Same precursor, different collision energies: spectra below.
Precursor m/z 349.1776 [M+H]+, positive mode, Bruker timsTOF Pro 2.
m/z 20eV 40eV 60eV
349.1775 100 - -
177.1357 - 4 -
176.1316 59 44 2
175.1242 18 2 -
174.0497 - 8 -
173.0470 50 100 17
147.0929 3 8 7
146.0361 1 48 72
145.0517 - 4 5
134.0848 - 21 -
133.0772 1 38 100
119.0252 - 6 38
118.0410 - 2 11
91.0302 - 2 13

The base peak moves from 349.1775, C19H21N6O+, at the lowest energy to 133.0772, C8H9N2+, at the highest.
1. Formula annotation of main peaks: 176.1316 C11H16N2+, 175.1242 C11H15N2+, 173.0470 C8H5N4O+, 134.0848 C8H10N2+, 133.0772 C8H9N2+, 119.0252 C6H3N2O+, 91.0302 C5H3N2+
2. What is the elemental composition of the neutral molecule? C19H20N6O
3. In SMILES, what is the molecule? CC1CN(C)c2ccccc2N(C(=O)c2ccc(-n3cncn3)nc2)C1
4. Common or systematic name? 1,3-dimethyl-5-[6-(1H-1,2,4-triazol-1-yl)pyridine-3-carbonyl]-2,3,4,5-tetrahydro-1H-1,5-benzodiazepine
